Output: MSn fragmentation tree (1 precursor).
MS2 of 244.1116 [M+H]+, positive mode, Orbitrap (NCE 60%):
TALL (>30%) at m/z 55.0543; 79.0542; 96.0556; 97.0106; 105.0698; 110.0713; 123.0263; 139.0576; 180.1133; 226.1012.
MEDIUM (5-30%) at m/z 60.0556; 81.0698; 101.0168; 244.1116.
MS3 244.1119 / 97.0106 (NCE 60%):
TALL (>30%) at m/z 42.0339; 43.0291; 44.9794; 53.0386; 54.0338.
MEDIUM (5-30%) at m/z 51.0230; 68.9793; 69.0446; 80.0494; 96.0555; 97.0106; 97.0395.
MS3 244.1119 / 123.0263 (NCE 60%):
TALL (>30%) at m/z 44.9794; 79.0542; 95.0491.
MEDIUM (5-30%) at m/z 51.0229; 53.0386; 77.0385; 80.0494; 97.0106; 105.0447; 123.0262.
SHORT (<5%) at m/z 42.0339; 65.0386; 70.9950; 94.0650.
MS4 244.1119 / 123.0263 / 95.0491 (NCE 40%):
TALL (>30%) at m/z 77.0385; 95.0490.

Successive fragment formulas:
C10H18N3O2S+, minus C5H13N3O2 gives C5H5S+
C10H18N3O2S+, minus C3H11N3O2 gives C7H7S+
formula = C10H17N3O2S
class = Biotin and derivatives
smiles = NC1=NC2C(CSC2CCCCC(=O)O)N1
